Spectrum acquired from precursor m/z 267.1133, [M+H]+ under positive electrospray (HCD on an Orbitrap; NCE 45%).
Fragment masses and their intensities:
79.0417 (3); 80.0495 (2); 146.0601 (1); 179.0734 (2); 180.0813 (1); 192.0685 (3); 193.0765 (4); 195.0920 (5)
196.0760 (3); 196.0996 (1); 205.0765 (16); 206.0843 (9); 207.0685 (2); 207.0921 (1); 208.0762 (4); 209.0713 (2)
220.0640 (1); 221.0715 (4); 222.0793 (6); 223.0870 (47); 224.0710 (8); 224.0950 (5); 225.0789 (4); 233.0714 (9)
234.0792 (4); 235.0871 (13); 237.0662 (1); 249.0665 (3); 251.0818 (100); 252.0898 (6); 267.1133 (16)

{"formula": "C16H14N2O2", "groups": "methoxy; nitrile; benzene ring; pyridine", "smiles": "COc1ccc(C=C(C#N)c2cccnc2)cc1OC"}
